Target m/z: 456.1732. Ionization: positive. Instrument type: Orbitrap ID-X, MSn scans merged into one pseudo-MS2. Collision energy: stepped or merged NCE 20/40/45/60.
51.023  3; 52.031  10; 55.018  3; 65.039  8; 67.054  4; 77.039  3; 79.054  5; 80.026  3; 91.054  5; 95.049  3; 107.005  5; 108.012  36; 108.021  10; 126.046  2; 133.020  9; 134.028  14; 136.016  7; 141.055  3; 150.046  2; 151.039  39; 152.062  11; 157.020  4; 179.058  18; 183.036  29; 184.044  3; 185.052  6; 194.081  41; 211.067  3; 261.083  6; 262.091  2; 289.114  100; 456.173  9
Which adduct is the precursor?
[M]+
What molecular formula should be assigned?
C28H27NO3P+
Precursor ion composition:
C28H27NO3P+
Is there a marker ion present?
77.039 = phenyl
SMILES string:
COc1cc(C(=O)NCC[P+](c2ccccc2)(c2ccccc2)c2ccccc2)ccc1O
